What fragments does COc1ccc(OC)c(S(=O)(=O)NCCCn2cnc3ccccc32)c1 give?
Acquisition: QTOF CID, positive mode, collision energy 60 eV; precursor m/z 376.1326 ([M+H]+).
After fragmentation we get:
77.0395 | 100 / 79.0548 | 18 / 92.0263 | 52 / 94.0420 | 28 / 107.0501 | 64 / 109.0655 | 47 / 118.0536 | 57 / 119.0607 | 55 / 125.0606 | 24 / 153.0549 | 9 / 157.0768 | 47 / 174.1028 | 10
CCS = 185.5
